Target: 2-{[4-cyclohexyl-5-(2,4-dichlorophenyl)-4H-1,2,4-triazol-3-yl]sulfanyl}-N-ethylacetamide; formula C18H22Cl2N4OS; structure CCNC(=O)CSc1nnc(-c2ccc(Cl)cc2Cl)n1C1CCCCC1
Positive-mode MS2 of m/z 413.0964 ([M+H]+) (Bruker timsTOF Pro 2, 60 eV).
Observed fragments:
strong (>30%): 170.964 171.972 198.983
medium (5-30%): 71.991 90.038 118.033 135.996 213.994 228.939 244.958 257.965
